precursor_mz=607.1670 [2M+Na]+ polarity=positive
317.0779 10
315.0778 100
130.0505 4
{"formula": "C14H16N2O3S", "smiles": "COc1ccc(S(=O)(=O)Nc2ncccc2C)c(C)c1", "instrument": "Bruker timsTOF Pro 2", "collision_energy": "40 eV", "ccs": "244.3"}
